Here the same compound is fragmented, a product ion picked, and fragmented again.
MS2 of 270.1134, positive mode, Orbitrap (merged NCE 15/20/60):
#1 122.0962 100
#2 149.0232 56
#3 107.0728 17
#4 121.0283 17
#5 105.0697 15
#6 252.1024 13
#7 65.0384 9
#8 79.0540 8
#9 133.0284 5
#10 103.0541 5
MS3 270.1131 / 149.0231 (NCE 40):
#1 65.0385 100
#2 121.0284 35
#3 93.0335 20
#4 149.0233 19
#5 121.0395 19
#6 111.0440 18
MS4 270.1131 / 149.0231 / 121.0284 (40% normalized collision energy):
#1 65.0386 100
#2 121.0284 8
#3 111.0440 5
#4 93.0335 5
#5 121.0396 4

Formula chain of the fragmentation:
C16H16NO3+, minus C8H11N gives C8H5O3+, minus CO gives C7H5O2+
Question: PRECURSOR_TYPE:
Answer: [M+H]+
Question: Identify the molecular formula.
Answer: C16H15NO3
Question: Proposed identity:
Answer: Ftaxilide
Question: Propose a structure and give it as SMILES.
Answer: c1ccc(C(=O)Nc2c(C)cccc2C)c(C(=O)O)c1
